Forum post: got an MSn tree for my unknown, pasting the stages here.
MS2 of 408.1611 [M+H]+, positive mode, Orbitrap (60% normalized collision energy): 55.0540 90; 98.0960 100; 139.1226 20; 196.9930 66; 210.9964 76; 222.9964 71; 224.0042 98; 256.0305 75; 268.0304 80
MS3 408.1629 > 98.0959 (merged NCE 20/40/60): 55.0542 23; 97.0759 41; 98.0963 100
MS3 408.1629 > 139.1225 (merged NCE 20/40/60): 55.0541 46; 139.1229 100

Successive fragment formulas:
C19H27ClN5OS+ -(C13H15ClN4OS)-> C6H12N+
C19H27ClN5OS+ -(C11H12ClN3OS)-> C8H15N2+
Q: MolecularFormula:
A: C19H26ClN5OS
Q: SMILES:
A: Clc1nc(N2CCOCC2)c2sc(CN3CCN(CC4CC4)CC3)cc2n1
